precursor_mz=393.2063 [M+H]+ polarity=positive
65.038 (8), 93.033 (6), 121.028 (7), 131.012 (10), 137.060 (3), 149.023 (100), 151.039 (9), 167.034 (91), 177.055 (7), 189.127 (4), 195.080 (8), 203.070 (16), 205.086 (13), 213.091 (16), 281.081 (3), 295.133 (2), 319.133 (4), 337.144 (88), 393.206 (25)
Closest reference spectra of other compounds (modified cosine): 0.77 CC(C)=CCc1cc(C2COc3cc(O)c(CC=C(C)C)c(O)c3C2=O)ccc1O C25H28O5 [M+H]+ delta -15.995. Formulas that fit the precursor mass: C25H28O4 (+0.7 ppm), C22H29FO5 (-2.2 ppm), C20H28F4O3 (+4.0 ppm); 39 CHNOPSFCl formulas within 5 ppm. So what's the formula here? C25H28O4. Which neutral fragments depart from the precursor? C4H8 (butene) to 337.144. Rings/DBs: 12. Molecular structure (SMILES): CC(C)=CCc1cc(C2CC(=O)c3ccc(O)c(CC=C(C)C)c3O2)ccc1O. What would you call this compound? Glabrol. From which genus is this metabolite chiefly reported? Glycyrrhiza. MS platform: Orbitrap ID-X. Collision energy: merged NCE 20/30/60.
